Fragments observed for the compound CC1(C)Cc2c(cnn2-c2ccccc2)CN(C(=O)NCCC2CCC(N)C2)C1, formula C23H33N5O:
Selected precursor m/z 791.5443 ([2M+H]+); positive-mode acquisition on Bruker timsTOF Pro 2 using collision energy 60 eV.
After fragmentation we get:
[138.091 = 3 <C8H12NO+>, 155.119 = 49 <C8H15N2O+>, 171.094 = 10, 242.166 = 100 <C15H20N3+>]
CCS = 283.8
